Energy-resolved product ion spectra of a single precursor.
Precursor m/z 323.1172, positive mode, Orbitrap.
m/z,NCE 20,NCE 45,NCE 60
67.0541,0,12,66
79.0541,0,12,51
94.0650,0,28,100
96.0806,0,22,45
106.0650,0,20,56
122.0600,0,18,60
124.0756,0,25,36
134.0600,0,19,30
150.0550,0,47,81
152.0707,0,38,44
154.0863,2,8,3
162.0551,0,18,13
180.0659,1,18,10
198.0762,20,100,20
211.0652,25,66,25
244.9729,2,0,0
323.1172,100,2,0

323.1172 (C14H19N4O3S+) is most intense at low collision energy but is overtaken by 94.0650 (C6H8N+) at high collision energy.
Question: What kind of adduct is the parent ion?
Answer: [M+H]+
Question: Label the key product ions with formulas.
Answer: 211.0652 C8H11N4OS+; 180.0659 C9H10NO3+; 162.0551 C9H8NO2+; 152.0707 C8H10NO2+; 150.0550 C8H8NO2+; 134.0600 C8H8NO+; 124.0756 C7H10NO+; 122.0600 C7H8NO+
Question: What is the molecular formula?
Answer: C14H18N4O3S
Question: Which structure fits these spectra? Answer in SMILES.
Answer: c1(NC(=O)c2coc(C3CCOCC3)n2)nnc(CCC)s1
